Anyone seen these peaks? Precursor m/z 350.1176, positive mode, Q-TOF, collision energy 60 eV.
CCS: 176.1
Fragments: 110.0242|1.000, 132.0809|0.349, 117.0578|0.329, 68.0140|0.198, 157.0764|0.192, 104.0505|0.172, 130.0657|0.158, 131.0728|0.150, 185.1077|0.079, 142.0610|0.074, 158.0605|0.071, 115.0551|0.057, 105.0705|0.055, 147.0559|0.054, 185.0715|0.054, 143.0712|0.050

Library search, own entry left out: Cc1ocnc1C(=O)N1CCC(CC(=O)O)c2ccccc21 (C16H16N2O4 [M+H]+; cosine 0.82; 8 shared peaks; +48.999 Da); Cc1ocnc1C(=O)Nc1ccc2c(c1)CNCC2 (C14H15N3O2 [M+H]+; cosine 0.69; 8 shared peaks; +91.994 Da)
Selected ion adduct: [M+H]+
Formulas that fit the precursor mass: C16H16F5NO2 (+0.6 ppm), C16H19N3O4S (+2.0 ppm), C13H17F6NO3 (-2.7 ppm), C14H21FNO6P (+3.6 ppm); 86 CHNOPSFCl formulas within 10 ppm
MolecularFormula: C16H19N3O4S
SMILES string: Cc1ocnc1C(=O)N1CCCc2ccc(S(=O)(=O)N(C)C)cc21
